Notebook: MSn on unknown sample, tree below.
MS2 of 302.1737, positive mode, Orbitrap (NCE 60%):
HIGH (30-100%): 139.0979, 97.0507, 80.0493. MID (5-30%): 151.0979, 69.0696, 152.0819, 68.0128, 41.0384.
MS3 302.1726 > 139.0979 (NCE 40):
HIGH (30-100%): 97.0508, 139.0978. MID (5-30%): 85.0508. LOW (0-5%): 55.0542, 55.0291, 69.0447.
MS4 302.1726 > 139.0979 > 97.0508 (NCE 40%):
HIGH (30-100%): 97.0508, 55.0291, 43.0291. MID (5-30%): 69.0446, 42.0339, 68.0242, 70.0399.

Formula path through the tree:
C14H20N7O+ -(C8H9N3O)-> C6H11N4+ -(C3H6)-> C3H5N4+
Adduct: [M+H]+
Formula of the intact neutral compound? C14H19N7O
Any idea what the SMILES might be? CC1CN(C(=O)c2cn(CC3CCC3)nn2)c2ncnn2C1
